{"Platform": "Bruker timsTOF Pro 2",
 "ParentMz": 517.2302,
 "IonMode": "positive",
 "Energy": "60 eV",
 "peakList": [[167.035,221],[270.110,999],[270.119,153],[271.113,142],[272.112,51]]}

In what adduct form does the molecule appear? [2M+Na]+
Molecular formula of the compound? C14H17NO3
For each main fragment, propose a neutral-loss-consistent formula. 270.110 C14H17NNaO3+
